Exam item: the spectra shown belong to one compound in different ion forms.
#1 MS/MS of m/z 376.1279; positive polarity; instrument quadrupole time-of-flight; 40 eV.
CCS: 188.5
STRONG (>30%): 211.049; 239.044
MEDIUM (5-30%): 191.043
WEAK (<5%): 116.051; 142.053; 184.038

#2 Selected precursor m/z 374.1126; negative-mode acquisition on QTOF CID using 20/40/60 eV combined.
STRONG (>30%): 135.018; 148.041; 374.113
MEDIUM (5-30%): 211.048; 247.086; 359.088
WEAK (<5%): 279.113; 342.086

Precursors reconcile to 375.1206 from 376.1279 as [M+H]+, 375.1199 from 374.1126 as [M-H]-.
Identify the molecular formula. C19H16F3N3O2. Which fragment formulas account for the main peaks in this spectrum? from the [M+H]+ precursor, 239.044 C11H6F3N2O+, 211.049 C10H6F3N2+. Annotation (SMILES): O(C)c1ccc(C)cc1NC(=O)c1cccc(-n2ccc(C(F)(F)F)n2)c1. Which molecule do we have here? N-(2-methoxy-5-methylphenyl)-3-[3-(trifluoromethyl)-1H-pyrazol-1-yl]benzamide.
